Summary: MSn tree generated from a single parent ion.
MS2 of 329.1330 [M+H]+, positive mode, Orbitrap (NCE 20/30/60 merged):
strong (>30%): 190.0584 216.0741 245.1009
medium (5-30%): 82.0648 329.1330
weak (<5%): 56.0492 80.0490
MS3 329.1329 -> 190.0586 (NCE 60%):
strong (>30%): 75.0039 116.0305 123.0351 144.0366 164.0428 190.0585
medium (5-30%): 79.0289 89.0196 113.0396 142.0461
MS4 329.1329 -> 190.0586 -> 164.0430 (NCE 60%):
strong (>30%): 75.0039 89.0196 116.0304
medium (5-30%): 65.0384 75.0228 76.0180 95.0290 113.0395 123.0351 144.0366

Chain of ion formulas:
C13H16F3N6O+ -(C6H9N3O)-> C7H7F3N3+ -(C2H2)-> C5H5F3N3+
What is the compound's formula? C13H15F3N6O
Structure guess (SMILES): Cc1nnc(CN2CCN(c3ccc(C(F)(F)F)nn3)CC2)o1
